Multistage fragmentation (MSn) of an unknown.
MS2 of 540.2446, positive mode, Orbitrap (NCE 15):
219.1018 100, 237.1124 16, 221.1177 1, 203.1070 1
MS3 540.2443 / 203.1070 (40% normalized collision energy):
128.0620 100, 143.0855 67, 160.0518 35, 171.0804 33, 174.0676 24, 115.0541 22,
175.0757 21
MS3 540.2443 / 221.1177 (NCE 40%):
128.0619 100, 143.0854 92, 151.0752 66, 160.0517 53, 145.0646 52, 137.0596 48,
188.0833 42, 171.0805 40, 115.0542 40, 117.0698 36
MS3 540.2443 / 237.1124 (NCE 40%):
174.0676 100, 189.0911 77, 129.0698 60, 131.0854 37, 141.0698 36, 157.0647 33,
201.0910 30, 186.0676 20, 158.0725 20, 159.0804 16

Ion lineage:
C26H38NO11+, minus C13H23NO9 gives C13H15O2+
C26H38NO11+, minus C13H21NO8 gives C13H17O3+
C26H38NO11+, minus C13H21NO7 gives C13H17O4+
- Precursor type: [M+NH4]+
- Deduce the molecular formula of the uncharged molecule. C26H34O11
- What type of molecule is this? Lignans, neolignans and related compounds / Lignan glycosides
- State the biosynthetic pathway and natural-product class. Shikimates and Phenylpropanoids > Lignans
- Title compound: Isolariciresinol 9'-O-glucoside
- Assigned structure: c1(O)ccc(C2c3cc(O)c(OC)cc3CC(CO)C2COC2OC(CO)C(O)C(O)C2O)cc1OC
- Found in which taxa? Sedum sarmentosum, Eucalyptus globulus, Myrsine seguinii, Myrsine africana
